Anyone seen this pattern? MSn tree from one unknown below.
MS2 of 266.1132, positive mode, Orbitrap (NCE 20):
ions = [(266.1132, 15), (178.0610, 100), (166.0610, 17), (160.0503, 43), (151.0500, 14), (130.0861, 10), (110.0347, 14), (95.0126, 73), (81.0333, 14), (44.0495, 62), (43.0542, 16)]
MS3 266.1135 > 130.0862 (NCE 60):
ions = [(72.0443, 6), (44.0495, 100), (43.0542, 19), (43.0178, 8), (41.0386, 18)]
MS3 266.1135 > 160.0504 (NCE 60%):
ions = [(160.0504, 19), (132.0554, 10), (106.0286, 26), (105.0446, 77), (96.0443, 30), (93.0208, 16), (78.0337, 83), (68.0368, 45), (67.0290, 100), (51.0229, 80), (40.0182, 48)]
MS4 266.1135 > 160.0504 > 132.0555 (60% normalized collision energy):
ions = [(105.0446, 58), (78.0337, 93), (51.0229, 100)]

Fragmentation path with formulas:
C12H16N3O4+ -(C6H4N2O2)-> C6H12NO2+
C12H16N3O4+ -(C4H10O3)-> C8H6N3O+ -(CO)-> C7H6N3+
- What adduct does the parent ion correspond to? [M+H]+
- Which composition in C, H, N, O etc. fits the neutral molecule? C12H15N3O4
- In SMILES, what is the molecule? CCCOCC(=O)NCc1noc(-c2ccco2)n1
